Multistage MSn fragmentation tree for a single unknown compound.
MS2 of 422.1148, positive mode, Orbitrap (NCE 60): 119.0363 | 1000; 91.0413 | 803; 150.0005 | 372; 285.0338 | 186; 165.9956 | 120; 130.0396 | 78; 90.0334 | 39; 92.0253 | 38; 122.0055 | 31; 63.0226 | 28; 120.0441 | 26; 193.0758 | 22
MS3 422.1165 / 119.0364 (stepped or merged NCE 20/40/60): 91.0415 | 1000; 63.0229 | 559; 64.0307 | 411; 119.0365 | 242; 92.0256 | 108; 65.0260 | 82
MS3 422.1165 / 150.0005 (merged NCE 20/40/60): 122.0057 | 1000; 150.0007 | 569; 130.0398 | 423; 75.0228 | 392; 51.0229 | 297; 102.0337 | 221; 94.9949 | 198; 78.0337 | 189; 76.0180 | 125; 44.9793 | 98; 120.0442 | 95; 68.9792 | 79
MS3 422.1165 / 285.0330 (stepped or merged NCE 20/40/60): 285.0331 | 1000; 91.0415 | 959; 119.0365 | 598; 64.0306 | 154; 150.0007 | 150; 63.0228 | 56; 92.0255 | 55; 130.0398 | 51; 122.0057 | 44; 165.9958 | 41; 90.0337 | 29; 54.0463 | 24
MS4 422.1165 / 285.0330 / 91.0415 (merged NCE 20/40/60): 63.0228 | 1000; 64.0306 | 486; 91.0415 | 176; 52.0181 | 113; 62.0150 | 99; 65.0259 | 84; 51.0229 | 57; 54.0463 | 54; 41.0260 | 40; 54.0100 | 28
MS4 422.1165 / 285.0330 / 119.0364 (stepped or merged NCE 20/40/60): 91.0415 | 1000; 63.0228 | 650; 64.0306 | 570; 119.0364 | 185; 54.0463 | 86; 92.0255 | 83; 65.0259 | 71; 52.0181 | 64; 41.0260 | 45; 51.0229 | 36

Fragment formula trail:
C22H20N3O4S+, minus C15H15N2O3S gives C7H5NO+
C22H20N3O4S+, minus C15H16N2O3 gives C7H4NOS+
C22H20N3O4S+, minus C8H11NO gives C14H9N2O3S+, minus C8H4NO3S gives C6H5N+
C22H20N3O4S+, minus C8H11NO gives C14H9N2O3S+, minus C7H4NO2S gives C7H5NO+
{"adduct": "[M+H]+", "formula": "C22H19N3O4S", "smiles": "CCOc1ccccc1NC(=O)c1cccc(NS(=O)(=O)c2ccc(C#N)cc2)c1"}
